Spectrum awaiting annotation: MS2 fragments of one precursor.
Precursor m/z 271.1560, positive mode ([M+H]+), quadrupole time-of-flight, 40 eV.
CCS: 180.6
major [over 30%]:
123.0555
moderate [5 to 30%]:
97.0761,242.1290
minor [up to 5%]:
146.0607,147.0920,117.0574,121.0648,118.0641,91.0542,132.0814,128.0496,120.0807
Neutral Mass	270.1481
Precursor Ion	C15H19N4O+
Fragments	242.1290 C14H16N3O+, 147.0920 C9H11N2+, 146.0607 C9H8NO+, 123.0555 C6H7N2O+, 97.0761 C5H9N2+
Formula	C15H18N4O
Rdbe	9
Groups	amide; secondary amine; benzene ring; pyrazole
Smiles	Cc1cc(C(=O)Nc2ccc3c(c2)CNCC3)n(C)n1
Name	1,3-dimethyl-N-(1,2,3,4-tetrahydroisoquinolin-7-yl)-1H-pyrazole-5-carboxamide
